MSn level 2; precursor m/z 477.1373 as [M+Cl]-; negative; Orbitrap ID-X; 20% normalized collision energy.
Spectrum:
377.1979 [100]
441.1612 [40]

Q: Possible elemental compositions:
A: C19H27FN4O5S (-1.6 ppm), C27H23FN2O3 (-3.1 ppm), C12H24F6N8OS (-4.3 ppm), C19H32F2O5S2 (+4.5 ppm), C29H27ClO2 (-4.7 ppm); 113 CHNOPSFCl formulas within 5 ppm
Q: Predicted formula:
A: C19H27FN4O5S
Q: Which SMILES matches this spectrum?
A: CN1c2cc(F)c(NC(=O)C3CCCN(C(=O)OC(C)(C)C)C3)cc2N(C)S1(=O)=O
